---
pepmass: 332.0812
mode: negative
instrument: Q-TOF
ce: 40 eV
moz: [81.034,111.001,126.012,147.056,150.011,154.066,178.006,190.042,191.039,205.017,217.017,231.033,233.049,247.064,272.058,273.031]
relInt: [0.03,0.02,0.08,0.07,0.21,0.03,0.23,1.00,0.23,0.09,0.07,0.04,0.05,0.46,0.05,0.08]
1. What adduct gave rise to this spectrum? [M-H]-
2. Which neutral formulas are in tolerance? C16H16ClN3O3 (+1.4 ppm), C11H25Cl2N3S2 (+5.3 ppm), C12H20N3O4PS (-8.2 ppm), C10H14F2N7O2P (-9.0 ppm), C10H23NO7S2 (-9.4 ppm); 73 CHNOPSFCl formulas within 10 ppm
3. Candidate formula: C16H16ClN3O3
4. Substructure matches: carboxylic acid, amide, benzene ring, pyrazole, aryl chloride
5. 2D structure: Cc1nn(-c2ccc(Cl)cc2)cc1C(=O)N(CC(=O)O)C1CC1
6. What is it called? 2-{1-[1-(4-chlorophenyl)-3-methyl-1H-pyrazol-4-yl]-N-cyclopropylformamido}acetic acid
